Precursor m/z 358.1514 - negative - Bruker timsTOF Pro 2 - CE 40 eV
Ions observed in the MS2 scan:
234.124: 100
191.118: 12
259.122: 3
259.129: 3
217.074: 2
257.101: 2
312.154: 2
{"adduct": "[M-H]-", "precursor_ion": "C17H20N5O4-", "formula": "C17H21N5O4", "rdbe": "10", "groups": "carboxylic acid; amide; pyridine; morpholine; pyrazole", "smiles": "O=C(O)Cn1ccc(NC(=O)c2ccc(N3CC(C)OC(C)C3)nc2)n1"}
